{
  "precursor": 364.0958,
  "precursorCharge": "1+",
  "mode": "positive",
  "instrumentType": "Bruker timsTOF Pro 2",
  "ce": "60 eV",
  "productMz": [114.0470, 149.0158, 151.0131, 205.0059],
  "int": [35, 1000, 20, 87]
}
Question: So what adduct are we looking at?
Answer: [M+H]+
Question: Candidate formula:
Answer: C18H18ClNO5
Question: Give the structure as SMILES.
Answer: O=C(O)CN(C(=O)c1ccc(-c2ccccc2Cl)o1)C1CCOCC1
Question: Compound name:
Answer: 2-{1-[5-(2-chlorophenyl)furan-2-yl]-N-(oxan-4-yl)formamido}acetic acid
